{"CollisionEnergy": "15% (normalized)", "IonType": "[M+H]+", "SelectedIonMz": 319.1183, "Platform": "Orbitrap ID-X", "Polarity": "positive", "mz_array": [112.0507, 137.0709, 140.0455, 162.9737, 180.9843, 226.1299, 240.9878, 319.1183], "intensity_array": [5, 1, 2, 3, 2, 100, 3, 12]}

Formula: C10H18N6O4S
Smiles: Cn1cnn(CC(=O)N2CCN(S(=O)(=O)NC)CC2)c1=O
